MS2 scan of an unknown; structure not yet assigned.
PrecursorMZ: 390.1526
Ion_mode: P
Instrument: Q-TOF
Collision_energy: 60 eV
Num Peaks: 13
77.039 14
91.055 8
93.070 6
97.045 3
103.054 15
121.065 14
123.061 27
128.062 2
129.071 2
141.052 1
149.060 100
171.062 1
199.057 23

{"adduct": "[M+H]+", "formula": "C21H21F2NO4", "smiles": "Cc1cc(C(=O)N2CC(C(=O)O)C(c3ccccc3)C2)cc(C)c1OC(F)F"}
